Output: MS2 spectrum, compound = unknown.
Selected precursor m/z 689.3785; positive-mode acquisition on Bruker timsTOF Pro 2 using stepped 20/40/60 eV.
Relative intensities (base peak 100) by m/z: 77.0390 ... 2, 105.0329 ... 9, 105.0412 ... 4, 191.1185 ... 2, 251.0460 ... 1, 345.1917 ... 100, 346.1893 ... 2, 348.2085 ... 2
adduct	[2M+H]+
neutral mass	344.1848
precursor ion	C36H49N8O6+
fragments	345.1917 C18H25N4O3+; 105.0329 C7H5O+
diagnostic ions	105.0329 = benzoyl, 77.0390 = phenyl
formula	C18H24N4O3
rdbe	9
groups	amide, secondary amine, benzene ring, piperazine
smiles	O=C(C(=O)N1CCN(C(=O)c2ccccc2)CC1)N1CCCNCC1
